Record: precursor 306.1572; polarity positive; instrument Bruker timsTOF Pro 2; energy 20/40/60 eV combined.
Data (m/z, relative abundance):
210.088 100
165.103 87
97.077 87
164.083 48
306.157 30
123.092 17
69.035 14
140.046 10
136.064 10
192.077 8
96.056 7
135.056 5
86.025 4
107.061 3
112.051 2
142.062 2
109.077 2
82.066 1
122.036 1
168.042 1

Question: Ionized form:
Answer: [M+H]+
Question: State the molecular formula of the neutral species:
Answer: C14H19N5O3
Question: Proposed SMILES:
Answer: Cc1cc(C)n(C(C)CC(=O)Nc2cnn(CC(=O)O)c2)n1
